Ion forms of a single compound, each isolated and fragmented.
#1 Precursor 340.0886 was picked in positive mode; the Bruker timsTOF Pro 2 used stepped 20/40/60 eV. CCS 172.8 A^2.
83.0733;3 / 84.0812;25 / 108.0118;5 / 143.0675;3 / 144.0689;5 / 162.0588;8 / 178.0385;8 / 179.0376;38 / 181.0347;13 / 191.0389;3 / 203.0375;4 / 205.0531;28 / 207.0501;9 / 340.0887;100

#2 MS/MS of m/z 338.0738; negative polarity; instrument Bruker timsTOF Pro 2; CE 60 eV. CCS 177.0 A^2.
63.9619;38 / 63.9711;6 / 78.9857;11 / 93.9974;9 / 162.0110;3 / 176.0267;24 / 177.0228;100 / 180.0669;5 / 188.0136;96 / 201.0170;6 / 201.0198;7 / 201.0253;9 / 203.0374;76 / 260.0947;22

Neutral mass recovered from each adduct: 339.0813 from 340.0886 as [M+H]+, 339.0811 from 338.0738 as [M-H]-.
{"formula": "C15H18ClN3O2S", "fragments": "from the [M+H]+ precursor, 205.0531 C11H10ClN2+; 179.0376 C9H8ClN2+; 162.0588 C6H12NO2S+; 144.0689 C9H8N2+; 84.0812 C5H10N+", "smiles": "c12cc(Cl)ccc1nccc2NC1CCN(S(C)(=O)=O)CC1"}
